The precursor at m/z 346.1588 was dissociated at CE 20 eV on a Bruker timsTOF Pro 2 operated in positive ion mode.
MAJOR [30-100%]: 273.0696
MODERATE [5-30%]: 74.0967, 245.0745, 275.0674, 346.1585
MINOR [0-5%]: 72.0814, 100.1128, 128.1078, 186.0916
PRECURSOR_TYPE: [M+H]+. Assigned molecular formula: C18H23N3O2S. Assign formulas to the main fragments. 273.0696 C14H13N2O2S+, 245.0745 C13H13N2OS+, 74.0967 C4H12N+. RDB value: 9. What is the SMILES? Cc1c(-c2ccccc2)[nH]c(SC(C)C(=O)N(C)C(C)C)nc1=O.
